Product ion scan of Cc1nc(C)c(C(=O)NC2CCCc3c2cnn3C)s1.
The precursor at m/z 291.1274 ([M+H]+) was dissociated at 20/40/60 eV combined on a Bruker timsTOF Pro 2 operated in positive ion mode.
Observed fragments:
[(77.0392, 3%) / (93.0579, 3%) <C6H7N+> / (94.0658, 7%) <C6H8N+> / (95.0640, 3%) / (108.0812, 3%) <C7H10N+> / (112.0220, 4%) <C5H6NS+> / (114.0376, 4%) <C5H8NS+> / (119.0611, 3%) <C7H7N2+> / (120.0685, 3%) <C7H8N2+> / (135.0925, 100%) <C8H11N2+> / (140.0170, 5%) <C6H6NOS+> / (157.0436, 17%) <C6H9N2OS+> / (291.1279, 35%) <C14H19N4OS+>]
